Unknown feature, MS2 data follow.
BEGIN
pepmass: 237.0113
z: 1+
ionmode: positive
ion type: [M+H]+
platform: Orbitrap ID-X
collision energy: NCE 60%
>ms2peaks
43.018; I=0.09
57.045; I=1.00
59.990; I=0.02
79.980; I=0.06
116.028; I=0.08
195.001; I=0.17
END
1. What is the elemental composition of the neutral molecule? C5H8N4O3S2
2. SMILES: CC(=O)N=c1sc(S(N)(=O)=O)nn1C
3. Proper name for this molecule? methazolamide
